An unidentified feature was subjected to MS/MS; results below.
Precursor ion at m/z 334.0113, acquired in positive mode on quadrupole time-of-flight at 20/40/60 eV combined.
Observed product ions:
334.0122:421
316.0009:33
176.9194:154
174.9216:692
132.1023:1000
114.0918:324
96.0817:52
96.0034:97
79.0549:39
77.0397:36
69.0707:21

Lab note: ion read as [M+H]+, so M = 334.0113 - 1.0073 = 333.0040 Da.
The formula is C12H16BrNO3S (+1.8 ppm, RDBE 5).
Product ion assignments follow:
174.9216 C5H4BrS+, loss of C7H13NO3
132.1023 C6H14NO2+, loss of C6H3BrOS
114.0918 C6H12NO+, loss of C6H5BrO2S
96.0817 C6H10N+, loss of C6H7BrO3S
96.0034 C5H4S+, loss of C7H13BrNO3
79.0549 C6H7+, loss of C6H10BrNO3S
77.0397 C6H5+, loss of C6H12BrNO3S
Rough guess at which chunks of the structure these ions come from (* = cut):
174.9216 *Cc1cscc1Br
132.1023 *N1C(CO)CCC1CO
96.0034 *Cc1cscc1*
Pretty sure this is O=C(Cc1cscc1Br)N1C(CO)CCC1CO - formula checks out as C12H16BrNO3S.
